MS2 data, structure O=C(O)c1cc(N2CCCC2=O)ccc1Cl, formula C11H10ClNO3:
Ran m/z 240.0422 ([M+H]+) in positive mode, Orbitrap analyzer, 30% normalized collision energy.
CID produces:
strong (>30%): 222.0317
medium (5-30%): 194.0368 212.0474
weak (<5%): 166.0055
